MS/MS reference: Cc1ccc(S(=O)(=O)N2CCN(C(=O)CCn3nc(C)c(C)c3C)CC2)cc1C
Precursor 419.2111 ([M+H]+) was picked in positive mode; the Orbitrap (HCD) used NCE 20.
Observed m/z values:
	57.070:115
	71.085:256
	85.101:170
	111.092:158 (C6H11N2+)
	127.148:52
	149.023:254
	165.102:1000 (C9H13N2O+)
	309.127:45 (C15H21N2O3S+)
	419.211:620 (C21H31N4O3S+)
